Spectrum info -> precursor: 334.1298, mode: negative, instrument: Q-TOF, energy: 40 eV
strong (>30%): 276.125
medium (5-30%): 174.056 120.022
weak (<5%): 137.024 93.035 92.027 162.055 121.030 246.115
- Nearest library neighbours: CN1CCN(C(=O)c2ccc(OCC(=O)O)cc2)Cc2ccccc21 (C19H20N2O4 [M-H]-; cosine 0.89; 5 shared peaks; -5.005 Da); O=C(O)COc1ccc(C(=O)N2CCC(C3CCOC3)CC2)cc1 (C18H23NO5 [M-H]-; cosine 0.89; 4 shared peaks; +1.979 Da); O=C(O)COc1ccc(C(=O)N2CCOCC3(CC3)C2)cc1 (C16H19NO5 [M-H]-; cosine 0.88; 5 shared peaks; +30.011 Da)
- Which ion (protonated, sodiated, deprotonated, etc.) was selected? [M-H]-
- Candidate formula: C17H21NO6
- Unsaturation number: 8
- Canonical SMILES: O=C(O)COc1ccc(C(=O)N2CCOCC2C2CCCO2)cc1
